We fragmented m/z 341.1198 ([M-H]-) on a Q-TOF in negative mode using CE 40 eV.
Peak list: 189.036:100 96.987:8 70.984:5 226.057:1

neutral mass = 342.1263
formula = C16H18N6OS
smiles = CSc1cnn(-c2ccccc2)c1NC(=O)NCc1ccnn1C
name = 1-[(1-methyl-1H-pyrazol-5-yl)methyl]-3-[4-(methylsulfanyl)-1-phenyl-1H-pyrazol-5-yl]urea
